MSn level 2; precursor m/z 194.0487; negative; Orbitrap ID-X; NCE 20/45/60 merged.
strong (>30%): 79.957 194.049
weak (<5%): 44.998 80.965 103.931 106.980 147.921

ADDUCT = [M-H]-
FORMULA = C6H13NO4S
PRECURSOR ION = C6H12NO4S-
FRAGMENTS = 106.980 C2H3O3S-; 79.957 O3S-
NAME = MES
SMILES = N1(CCS(=O)(=O)O)CCOCC1
